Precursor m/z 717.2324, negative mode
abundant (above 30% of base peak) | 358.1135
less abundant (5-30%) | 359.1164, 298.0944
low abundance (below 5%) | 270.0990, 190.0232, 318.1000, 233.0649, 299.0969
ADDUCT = [2M-H]-
FORMULA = C14H16F3N5O3
INSTRUMENT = Bruker timsTOF Pro 2
COLLISION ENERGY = stepped 20/40/60 eV
CCS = 256.9
